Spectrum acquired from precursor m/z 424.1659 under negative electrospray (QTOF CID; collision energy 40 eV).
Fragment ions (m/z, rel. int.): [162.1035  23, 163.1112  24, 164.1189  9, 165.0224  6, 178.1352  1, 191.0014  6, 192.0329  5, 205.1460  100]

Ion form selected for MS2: [M-H]-. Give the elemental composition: C21H24ClN7O. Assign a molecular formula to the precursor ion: C21H23ClN7O-. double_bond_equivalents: 13. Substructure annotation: urea; benzene ring; pyrazole; aryl chloride. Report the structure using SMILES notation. CC1c2nnc(C3CCCC3)n2CCN1C(=O)Nc1cnn(-c2ccccc2Cl)c1.
